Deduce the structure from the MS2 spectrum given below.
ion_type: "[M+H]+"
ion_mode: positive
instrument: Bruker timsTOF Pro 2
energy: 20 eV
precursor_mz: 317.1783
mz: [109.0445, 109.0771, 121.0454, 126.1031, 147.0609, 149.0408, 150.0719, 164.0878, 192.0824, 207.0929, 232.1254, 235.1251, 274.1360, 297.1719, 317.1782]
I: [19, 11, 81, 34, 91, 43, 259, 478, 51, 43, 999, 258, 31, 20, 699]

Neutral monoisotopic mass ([M+H]+): 317.1783 - 1.0073 = 316.1710 Da
24 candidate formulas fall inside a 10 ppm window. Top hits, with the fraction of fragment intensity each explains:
C17H21FN4O +3.4 ppm, 95%
C20H20N4 +7.0 ppm, 45%
C10H18F2N10 +8.3 ppm, 80%
Final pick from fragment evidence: C17H21FN4O, at +3.4 ppm, RDBE 9.
Fragments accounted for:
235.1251 C13H16FN2O+, loss of C4H6N2
232.1254 C13H15FN3+, loss of C4H7NO
207.0929 C11H12FN2O+, loss of C6H10N2
192.0824 C11H11FNO+, loss of C6H11N3
164.0878 C10H11FN+, loss of C7H11N3O
150.0719 C9H9FN+, loss of C8H13N3O
121.0454 C8H6F+, loss of C9H16N4O
Fragment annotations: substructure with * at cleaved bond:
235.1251 *CCNC(C(=O)NC1CC1)c1ccc(F)cc1
232.1254 *C(NCCn1cc(C)cn1)c1ccc(F)cc1
207.0929 *NC(C(=O)NC1CC1)c1ccc(F)cc1
192.0824 *C(C(=O)NC1CC1)c1ccc(F)cc1
Identified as Cc1cnn(CCNC(C(=O)NC2CC2)c2ccc(F)cc2)c1 (molecular formula C17H21FN4O).
